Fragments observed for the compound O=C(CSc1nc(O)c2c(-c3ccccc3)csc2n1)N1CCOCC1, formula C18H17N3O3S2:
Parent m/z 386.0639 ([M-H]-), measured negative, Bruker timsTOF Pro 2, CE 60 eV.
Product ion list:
strong (>30%): 133.0113 184.0222 271.0004 [C13H7N2OS2-]
medium (5-30%): 198.0263 200.0174 227.0280 [C12H7N2OS-]
weak (<5%): 81.9746 [C3NS-] 202.9985
Collision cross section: 202.2
